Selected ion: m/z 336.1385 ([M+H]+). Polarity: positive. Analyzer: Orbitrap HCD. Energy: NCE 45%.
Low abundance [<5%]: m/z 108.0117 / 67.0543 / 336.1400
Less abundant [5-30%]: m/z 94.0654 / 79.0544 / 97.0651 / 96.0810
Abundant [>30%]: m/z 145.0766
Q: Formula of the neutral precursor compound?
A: C16H21N3O3S
Q: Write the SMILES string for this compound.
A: CS(=O)(=O)NC1CC(Cn2ccnc2-c2ccccc2)CC1O
